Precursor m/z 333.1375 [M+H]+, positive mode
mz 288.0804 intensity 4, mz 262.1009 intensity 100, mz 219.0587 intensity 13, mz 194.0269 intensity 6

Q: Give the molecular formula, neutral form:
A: C16H20N4O2S
Q: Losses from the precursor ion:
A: C2H7N (dimethylamine or ethylamine) to 288.0804
Q: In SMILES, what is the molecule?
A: CCNC(=O)N1CCN(C(=O)c2nsc3ccc(C)cc23)CC1
Q: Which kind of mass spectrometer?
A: Orbitrap ID-X
Q: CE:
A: 20% (normalized)
